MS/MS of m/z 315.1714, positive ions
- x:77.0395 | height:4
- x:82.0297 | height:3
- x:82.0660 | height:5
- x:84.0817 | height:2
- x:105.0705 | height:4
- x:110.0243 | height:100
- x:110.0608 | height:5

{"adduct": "[M+H]+", "formula": "C18H22N2O3", "fragments": "110.0608 C6H8NO+; 110.0243 C5H4NO2+; 82.0660 C5H8N+", "smiles": "Cc1ccc(C)c(OC2CCN(C(=O)c3cc(C)on3)CC2)c1", "instrument": "Bruker timsTOF Pro 2", "collision_energy": "60 eV", "ccs": "180.8"}
